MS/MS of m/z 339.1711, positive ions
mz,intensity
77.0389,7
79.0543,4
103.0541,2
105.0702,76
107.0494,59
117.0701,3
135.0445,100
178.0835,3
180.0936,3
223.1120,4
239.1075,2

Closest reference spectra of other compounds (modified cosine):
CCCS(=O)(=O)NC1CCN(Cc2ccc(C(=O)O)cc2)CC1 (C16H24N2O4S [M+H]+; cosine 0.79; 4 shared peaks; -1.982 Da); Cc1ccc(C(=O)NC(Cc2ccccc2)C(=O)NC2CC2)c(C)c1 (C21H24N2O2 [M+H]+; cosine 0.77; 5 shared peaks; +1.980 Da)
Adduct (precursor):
[M+H]+
What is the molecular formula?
C20H22N2O3
Can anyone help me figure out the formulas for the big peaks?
135.0445 C8H7O2+, 107.0494 C7H7O+, 105.0702 C8H9+
What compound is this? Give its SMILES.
C(=O)(O)c1ccc(CNC2CCN(Cc3ccc(C)cc3)C2=O)cc1
Name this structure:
4-[({1-[(4-methylphenyl)methyl]-2-oxopyrrolidin-3-yl}amino)methyl]benzoic acid
Instrument:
Bruker timsTOF Pro 2
Which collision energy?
40 eV
CCS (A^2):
192.7
